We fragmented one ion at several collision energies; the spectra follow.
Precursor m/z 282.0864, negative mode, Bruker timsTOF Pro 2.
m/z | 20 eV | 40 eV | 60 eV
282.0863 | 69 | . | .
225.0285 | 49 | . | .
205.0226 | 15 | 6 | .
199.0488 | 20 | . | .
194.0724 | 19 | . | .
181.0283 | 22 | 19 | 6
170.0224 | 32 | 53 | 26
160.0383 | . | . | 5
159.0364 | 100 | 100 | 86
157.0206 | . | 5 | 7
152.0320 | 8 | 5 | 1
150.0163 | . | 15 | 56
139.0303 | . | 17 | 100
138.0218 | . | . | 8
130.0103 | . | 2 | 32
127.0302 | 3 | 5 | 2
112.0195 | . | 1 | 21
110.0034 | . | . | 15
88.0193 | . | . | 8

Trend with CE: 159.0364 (C9H4FN2-) dominant early, 139.0303 (C9H3N2-) dominant late.
Precursor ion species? [M-H]-
Major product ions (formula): 225.0285 C10H4F3N2O-, 205.0226 C10H3F2N2O-, 199.0488 C9H6F3N2-, 194.0724 C12H8N3-, 170.0224 C8H3F3N-, 159.0364 C9H4FN2-, 139.0303 C9H3N2-, 112.0195 C8H2N-
Neutral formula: C13H12F3N3O
Annotated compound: 2-{[3-cyano-4-(trifluoromethyl)phenyl]amino}-N-(prop-2-en-1-yl)acetamide
Q: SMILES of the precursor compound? C=CCNC(=O)CNc1ccc(C(F)(F)F)c(C#N)c1
